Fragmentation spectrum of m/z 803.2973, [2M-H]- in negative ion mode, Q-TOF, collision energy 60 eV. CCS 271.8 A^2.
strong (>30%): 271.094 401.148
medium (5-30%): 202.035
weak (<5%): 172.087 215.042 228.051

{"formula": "C18H17F3N8", "groups": "tertiary amine, benzene ring, piperazine, imidazole, pyrimidine, trifluoromethyl", "smiles": "FC(F)(F)c1cc(N2CCN(Cc3nc4ccccc4[nH]3)CC2)n2ncnc2n1"}
